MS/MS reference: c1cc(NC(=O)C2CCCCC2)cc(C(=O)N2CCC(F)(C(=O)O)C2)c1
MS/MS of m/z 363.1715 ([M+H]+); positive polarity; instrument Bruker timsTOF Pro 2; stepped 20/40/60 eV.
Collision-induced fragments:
363.1716 = 313 <C19H24FN2O4+>
230.1182 = 999
202.1228 = 32 <C13H16NO+>
120.0446 = 76 <C7H6NO+>
111.0805 = 35 <C7H11O+>
92.0494 = 70 <C6H6N+>
83.0855 = 186 <C6H11+>
